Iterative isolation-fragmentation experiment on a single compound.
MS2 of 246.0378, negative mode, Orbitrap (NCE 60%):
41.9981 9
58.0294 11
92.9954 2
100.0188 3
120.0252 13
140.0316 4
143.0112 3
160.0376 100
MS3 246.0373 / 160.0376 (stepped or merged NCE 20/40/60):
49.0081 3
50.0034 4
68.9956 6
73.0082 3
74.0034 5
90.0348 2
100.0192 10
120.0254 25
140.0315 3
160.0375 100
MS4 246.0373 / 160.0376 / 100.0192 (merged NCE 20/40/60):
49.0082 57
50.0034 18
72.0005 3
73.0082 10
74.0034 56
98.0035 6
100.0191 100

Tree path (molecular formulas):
C10H7F3NO3-, minus C3H2O3 gives C7H5F3N-, minus F3H3 gives C7H2N-
adduct: [M-H]-
formula: C10H8F3NO3
smiles: CC(=O)Nc1cc(C(=O)O)cc(C(F)(F)F)c1
